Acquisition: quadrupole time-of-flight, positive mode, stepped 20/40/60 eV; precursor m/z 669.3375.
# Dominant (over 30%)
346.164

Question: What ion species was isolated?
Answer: [2M+Na]+
Question: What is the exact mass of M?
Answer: 323.1746
Question: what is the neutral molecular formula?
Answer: C18H21N5O
